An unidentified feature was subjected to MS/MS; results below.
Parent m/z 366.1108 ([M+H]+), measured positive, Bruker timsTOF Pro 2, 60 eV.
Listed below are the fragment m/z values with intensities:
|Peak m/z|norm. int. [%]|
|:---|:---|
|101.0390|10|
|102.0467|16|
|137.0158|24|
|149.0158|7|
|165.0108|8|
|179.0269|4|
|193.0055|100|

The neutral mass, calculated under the [M+H]+ assumption, is 366.1108 - 1.0073 = 365.1035 Da.
Tolerance 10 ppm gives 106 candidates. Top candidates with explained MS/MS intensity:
C10H20N7O4PS 0.0 ppm, 100%
C18H20ClNO5 +1.4 ppm, 100%
C17H20NO6P +1.9 ppm, 98%
C15H22F2NO3PS +2.5 ppm, 98%
Explained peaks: C18H20ClNO5 ties C10H20N7O4PS. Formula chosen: C18H20ClNO5 (+1.4 ppm, RDBE 9).
Key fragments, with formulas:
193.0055 C10H6ClO2+, loss of C8H15NO3
165.0108 C9H6ClO+, loss of C9H15NO4
149.0158 C9H6Cl+, loss of C9H15NO5
137.0158 C8H6Cl+, loss of C10H15NO5
102.0467 C8H6+, loss of C10H15ClNO5
101.0390 C8H5+, loss of C10H16ClNO5
Candidate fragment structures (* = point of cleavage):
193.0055 *C(=O)c1oc2ccc(Cl)cc2c1C
165.0108 *c1oc2ccc(Cl)cc2c1C
What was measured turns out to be Cc1c(C(=O)N(CCC(=O)O)C2CCOCC2)oc2ccc(Cl)cc12, i.e. C18H20ClNO5.
